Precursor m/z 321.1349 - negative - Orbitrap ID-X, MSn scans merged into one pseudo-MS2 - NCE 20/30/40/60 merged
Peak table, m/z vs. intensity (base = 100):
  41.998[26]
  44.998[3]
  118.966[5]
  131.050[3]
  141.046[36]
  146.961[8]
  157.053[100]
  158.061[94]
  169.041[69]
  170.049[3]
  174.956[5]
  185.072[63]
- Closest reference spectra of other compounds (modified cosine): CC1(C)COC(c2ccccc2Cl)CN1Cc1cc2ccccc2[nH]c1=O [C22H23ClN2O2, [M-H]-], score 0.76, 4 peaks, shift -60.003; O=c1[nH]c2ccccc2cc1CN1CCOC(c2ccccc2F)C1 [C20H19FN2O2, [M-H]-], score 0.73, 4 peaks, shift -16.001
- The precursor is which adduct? [M-H]-
- Neutral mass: 322.1430
- Possible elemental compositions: C13H19ClN8 (+0.2 ppm), C14H23FO7 (-1.9 ppm), C18H18N4O2 (-2.5 ppm), C11H23F4N2O2P (-3.6 ppm); 20 CHNOPSFCl formulas within 5 ppm
- Write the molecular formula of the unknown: C18H18N4O2
- Which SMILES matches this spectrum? c1ccc(-c2cn(CC(=O)NCCn3cccc3)c(=O)cn2)cc1
